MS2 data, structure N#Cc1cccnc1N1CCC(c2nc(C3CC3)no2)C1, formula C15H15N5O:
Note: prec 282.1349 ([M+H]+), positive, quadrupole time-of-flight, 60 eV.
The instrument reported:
high (over 30%):
103.0294	155.0607
mid (5 to 30%):
132.0561	105.0450	78.0343	76.0186	128.0498	182.0717	156.0590	170.0716	129.0474	157.0637
CCS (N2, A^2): 166.6
